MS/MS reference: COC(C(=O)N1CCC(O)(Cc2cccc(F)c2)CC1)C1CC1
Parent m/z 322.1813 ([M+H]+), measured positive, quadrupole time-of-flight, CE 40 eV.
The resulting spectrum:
81.034	17
82.066	42
109.045	89
126.055	25
133.045	15
135.060	19
147.061	100
149.076	25
150.073	25
160.069	20
163.092	31
164.101	18
175.092	35
192.119	40
262.160	16
290.155	36
Collision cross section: 177.1
